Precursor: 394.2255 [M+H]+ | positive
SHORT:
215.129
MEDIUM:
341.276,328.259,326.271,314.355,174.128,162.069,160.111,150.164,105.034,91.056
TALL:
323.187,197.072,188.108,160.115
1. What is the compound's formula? C19H31N5O2S
2. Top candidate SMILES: CC(C)(C)c1nnc(NC(=O)CN2CCC(CN3CCCCC3=O)CC2)s1
3. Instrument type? Bruker timsTOF Pro 2
4. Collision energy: 40 eV
5. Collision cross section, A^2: 204.7
